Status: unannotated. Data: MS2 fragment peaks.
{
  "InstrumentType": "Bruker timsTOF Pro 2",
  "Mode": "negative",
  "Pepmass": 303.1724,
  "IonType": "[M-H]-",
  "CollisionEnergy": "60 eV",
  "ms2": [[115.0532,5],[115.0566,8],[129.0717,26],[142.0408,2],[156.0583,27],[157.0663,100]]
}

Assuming [M-H]-, subtracting the adduct gives 303.1724 + 1.0073 = 304.1797 Da for the neutral.
Mass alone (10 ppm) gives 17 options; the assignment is C17H24N2O3, error +3.2 ppm, RDBE 7.
What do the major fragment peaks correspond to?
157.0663 C11H9O-, loss of C6H14N2O2
156.0583 C11H8O-, loss of C6H15N2O2
129.0717 C10H9-, loss of C7H14N2O3
115.0566 C9H7-, loss of C8H16N2O3
Structure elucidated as c1(C2CC2C(=O)N(CCN(C)C)CC(=O)O)ccccc1C; its formula is C17H24N2O3.
